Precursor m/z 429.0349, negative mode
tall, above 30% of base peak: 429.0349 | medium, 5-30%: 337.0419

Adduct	[M-H]-
Neutral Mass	430.0424
Formula	C17H19ClN2O5S2
Fragments	337.0419 C15H14ClN2O3S-
Groups	methoxy; aniline nitrogen; sulfonamide; benzene ring; aryl chloride
Smiles	COc1ccc(S(=O)(=O)Nc2ccc(Cl)c(N3CCCS3(=O)=O)c2)cc1C
Instrument	Orbitrap ID-X
Collision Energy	NCE 20%
